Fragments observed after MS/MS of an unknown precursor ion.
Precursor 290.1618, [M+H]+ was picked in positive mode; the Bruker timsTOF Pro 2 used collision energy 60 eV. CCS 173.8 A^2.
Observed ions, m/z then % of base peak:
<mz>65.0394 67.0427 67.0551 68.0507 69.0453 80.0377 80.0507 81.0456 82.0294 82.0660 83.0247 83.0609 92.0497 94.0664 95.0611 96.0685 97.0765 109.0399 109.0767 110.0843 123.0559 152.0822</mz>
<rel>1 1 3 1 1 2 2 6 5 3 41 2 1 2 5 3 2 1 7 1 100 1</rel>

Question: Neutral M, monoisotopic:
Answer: 289.1539
Question: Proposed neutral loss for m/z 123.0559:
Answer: C8H13N3O
Question: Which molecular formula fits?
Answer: C14H19N5O2
Question: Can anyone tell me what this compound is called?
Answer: 1-(1,3-dimethyl-1H-pyrazole-5-carbonyl)-4-(3-methyl-1,2,4-oxadiazol-5-yl)piperidine
Question: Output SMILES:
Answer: Cc1cc(C(=O)N2CCC(c3nc(C)no3)CC2)n(C)n1
